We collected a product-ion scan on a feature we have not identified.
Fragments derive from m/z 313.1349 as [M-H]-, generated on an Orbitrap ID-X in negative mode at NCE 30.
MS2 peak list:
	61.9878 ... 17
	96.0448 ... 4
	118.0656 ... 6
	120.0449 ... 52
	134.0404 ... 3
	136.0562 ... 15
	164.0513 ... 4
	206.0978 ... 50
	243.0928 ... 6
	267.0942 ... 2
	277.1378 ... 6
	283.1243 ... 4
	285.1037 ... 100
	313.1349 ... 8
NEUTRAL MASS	314.1431
PRECURSOR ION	C18H18FN2O2-
FRAGMENTS	285.1037 C16H14FN2O2-, 243.0928 C17H11N2-, 136.0562 C8H7FN-, 120.0449 C7H6NO-, 118.0656 C8H8N-
NEUTRAL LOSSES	C2H4 (ethylene) to 285.1037
FORMULA	C18H19FN2O2
RDBE	10
GROUPS	amide, benzene ring, pyridine, aryl fluoride
SMILES	Cc1ccc(CNC(=O)C2CCOC2c2ccncc2)cc1F
